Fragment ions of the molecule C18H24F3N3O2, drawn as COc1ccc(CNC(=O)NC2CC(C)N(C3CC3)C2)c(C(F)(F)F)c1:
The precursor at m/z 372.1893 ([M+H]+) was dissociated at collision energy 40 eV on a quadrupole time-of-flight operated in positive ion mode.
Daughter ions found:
major (over 30%):
124.1125, 189.0526, 141.1391, 82.0654
moderate (5 to 30%):
167.1185, 125.0714, 99.0918
minor (up to 5%):
81.0704, 84.0811, 122.0966, 96.0809, 79.0544, 80.0499, 68.0500, 94.0654
